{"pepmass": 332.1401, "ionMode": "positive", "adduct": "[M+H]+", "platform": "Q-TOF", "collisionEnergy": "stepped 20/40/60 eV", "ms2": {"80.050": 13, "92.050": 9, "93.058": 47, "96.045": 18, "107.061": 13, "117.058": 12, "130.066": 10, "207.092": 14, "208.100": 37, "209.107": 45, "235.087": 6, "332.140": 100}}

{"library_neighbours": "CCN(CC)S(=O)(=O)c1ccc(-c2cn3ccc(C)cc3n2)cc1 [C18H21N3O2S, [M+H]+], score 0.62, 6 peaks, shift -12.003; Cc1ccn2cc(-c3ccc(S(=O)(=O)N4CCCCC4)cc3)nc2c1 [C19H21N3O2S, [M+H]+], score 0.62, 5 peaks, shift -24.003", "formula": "C20H17N3O2", "smiles": "C#Cc1cccc(N(Cc2ccncc2)C(=O)Cc2cc(C)on2)c1"}
